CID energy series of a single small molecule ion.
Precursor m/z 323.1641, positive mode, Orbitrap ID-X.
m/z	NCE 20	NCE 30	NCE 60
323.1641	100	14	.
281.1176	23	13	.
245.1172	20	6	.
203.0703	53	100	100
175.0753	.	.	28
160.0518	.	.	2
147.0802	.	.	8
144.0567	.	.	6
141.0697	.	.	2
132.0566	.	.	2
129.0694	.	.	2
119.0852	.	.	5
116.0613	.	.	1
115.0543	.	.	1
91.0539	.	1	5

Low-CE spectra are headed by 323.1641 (C21H23O3+); high-CE spectra are headed by 203.0703 (C12H11O3+).
Anyone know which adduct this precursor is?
[M+H]+
Q: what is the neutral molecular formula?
C21H22O3
Structure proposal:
c1(Cc2c(C)c3ccc(OC(C)C)c(C)c3oc2=O)ccccc1
